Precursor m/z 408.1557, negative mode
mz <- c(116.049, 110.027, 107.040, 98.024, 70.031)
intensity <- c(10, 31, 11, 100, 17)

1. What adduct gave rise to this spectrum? [M+HCOO]-
2. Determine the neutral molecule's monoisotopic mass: 363.1583
3. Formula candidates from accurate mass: C18H25ClF3NO (-0.5 ppm), C21H21N3O3 (-2.2 ppm), C17H17N9O (+5.2 ppm), C20H26ClNO3 (-7.2 ppm), C12H26N7O2PS (-8.6 ppm); 70 CHNOPSFCl formulas within 10 ppm
4. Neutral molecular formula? C21H21N3O3
5. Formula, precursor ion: C22H22N3O5-
6. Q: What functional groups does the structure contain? amide, lactam, methoxy, benzene ring, indole
7. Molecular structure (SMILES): COc1ccccc1N1CC(C(=O)NCc2cc3ccccc3[nH]2)CC1=O
8. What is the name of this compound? N-[(1H-indol-2-yl)methyl]-1-(2-methoxyphenyl)-5-oxopyrrolidine-3-carboxamide
9. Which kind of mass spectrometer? Bruker timsTOF Pro 2
10. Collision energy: 60 eV
11. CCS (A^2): 198.6
